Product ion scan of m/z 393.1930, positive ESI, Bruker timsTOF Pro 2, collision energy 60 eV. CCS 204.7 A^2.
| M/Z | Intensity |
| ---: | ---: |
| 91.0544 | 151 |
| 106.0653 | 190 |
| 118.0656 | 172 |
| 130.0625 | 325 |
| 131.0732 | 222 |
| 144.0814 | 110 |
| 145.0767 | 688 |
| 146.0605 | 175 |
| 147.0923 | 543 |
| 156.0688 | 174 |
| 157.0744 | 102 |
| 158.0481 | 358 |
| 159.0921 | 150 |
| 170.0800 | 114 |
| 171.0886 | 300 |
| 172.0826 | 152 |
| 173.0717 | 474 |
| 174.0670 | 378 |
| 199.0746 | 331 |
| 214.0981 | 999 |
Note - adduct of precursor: [M+H]+
Molecular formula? C22H24N4O3
Compound: N'-[2-(2-methoxyphenyl)ethyl]-N-[3-methyl-1-(4-methylphenyl)-1H-pyrazol-5-yl]ethanediamide
Structure, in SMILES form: O(C)c1ccccc1CCNC(=O)C(=O)Nc1cc(C)nn1-c1ccc(C)cc1
